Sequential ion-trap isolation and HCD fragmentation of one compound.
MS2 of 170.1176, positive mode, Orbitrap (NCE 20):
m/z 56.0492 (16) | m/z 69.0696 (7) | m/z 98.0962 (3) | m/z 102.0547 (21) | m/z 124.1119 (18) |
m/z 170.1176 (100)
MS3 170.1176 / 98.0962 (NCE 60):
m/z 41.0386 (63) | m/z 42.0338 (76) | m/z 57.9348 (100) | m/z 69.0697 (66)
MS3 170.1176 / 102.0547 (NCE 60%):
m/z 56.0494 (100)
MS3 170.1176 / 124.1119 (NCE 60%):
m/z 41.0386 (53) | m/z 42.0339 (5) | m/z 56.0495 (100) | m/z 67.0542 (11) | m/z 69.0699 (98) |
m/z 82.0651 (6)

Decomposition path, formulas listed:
C9H16NO2+, minus C3H4O2 gives C6H12N+
C9H16NO2+, minus C5H8 gives C4H8NO2+
C9H16NO2+, minus CH2O2 gives C8H14N+
Adduct: [M+H]+
Formula: C9H15NO2
Smiles: O=C(O)C1CCN1C1CCCC1
